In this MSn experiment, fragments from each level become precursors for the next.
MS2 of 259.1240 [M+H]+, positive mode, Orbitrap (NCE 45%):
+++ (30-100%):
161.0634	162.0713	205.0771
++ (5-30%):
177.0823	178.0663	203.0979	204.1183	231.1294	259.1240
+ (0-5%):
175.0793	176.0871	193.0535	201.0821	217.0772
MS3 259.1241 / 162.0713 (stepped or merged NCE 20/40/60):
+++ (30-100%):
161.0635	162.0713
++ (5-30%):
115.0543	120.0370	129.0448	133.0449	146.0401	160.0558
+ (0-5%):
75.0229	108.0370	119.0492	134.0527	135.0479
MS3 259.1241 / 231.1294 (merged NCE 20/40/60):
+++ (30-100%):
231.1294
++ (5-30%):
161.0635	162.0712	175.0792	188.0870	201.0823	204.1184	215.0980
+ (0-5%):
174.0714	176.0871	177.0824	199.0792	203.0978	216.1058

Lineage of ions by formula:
C15H16FN2O+, minus C5H7NO gives C10H9FN+
C15H16FN2O+, minus CO gives C14H16FN2+
- Molecular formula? C15H15FN2O
- Which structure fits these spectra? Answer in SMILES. Cc1cc(C(=O)NCC2CC2)c2ccc(F)cc2n1
